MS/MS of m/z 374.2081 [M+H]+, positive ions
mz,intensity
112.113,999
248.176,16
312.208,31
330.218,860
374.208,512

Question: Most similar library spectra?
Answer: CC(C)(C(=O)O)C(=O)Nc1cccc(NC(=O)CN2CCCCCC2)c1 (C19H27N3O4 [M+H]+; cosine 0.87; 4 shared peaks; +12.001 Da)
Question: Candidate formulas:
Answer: C20H27N3O4 (+1.8 ppm), C21H23N7 (-1.8 ppm), C20H27F4NO (-5.5 ppm); 54 CHNOPSFCl formulas within 10 ppm
Question: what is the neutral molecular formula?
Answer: C20H27N3O4
Question: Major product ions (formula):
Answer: 330.218 C19H28N3O2+, 312.208 C19H26N3O+, 112.113 C7H14N+
Question: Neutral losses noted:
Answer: CO2 (carbon dioxide) to 330.218
Question: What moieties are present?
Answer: carboxylic acid; amide; tertiary amine; benzene ring
Question: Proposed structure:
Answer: C(=O)(O)C1(C(=O)Nc2cccc(NC(=O)CN3CCCCCC3)c2)CCC1
Question: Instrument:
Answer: Bruker timsTOF Pro 2
Question: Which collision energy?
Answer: stepped 20/40/60 eV
Question: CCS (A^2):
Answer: 193.9
